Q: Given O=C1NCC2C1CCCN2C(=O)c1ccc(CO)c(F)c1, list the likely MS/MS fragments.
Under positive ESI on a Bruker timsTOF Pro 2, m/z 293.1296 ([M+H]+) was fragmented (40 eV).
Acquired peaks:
# major, over 30%
107.0296 [C7H4F+]	153.0349 [C8H6FO2+]
# moderate, 5 to 30%
97.0450 [C6H6F+]	125.0401 [C7H6FO+]
